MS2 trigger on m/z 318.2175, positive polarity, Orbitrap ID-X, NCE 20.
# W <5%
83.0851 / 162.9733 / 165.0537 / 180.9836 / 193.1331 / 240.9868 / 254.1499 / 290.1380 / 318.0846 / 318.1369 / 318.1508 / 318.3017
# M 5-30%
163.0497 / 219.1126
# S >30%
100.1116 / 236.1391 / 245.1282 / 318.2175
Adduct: [M+H]+
Neutral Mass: 317.2103
Formula: C18H27N3O2
Fragments: 245.1282 C14H17N2O2+, 236.1391 C12H18N3O2+, 219.1126 C12H15N2O2+, 163.0497 C8H7N2O2+, 100.1116 C6H14N+
Rdbe: 7
Smiles: N(C(=O)NC1CCCCC1)c1cccc(C(=O)NCCCC)c1
